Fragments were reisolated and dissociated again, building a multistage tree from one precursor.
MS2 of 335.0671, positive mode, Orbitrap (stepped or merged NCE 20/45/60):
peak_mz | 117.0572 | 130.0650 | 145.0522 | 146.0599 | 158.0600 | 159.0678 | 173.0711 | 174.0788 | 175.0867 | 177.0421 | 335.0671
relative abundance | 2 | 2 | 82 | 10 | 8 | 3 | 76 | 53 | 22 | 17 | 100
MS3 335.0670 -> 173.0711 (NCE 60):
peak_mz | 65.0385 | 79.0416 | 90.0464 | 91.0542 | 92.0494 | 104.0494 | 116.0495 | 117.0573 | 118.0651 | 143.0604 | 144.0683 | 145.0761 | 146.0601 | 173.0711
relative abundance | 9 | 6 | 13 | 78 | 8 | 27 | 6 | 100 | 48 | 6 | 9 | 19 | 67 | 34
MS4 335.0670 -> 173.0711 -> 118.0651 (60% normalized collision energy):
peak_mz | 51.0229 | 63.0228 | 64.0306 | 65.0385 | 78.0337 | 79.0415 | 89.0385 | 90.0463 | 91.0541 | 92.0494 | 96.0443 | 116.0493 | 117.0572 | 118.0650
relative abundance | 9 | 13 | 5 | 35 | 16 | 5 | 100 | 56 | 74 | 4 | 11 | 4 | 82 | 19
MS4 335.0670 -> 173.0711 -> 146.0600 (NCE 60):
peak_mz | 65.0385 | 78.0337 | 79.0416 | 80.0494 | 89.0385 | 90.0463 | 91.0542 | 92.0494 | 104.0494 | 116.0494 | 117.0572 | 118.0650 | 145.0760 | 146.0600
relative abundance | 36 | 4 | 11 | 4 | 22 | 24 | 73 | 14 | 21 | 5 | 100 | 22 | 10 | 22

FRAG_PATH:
C13H14F3N2O3S+ -(C3H5F3O2S)-> C10H9N2O+ -(C2HNO)-> C8H8N+
C13H14F3N2O3S+ -(C3H5F3O2S)-> C10H9N2O+ -(CHN)-> C9H8NO+
{"adduct": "[M+H]+", "formula": "C13H13F3N2O3S", "smiles": "O=S(=O)(CCC(F)(F)F)NCc1cncc(-c2ccco2)c1"}
